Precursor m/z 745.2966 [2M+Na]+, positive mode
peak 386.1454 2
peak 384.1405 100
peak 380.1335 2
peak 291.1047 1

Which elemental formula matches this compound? C20H19N5O2
Instrument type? Bruker timsTOF Pro 2
CE: 20/40/60 eV combined
CCS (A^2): 263.6
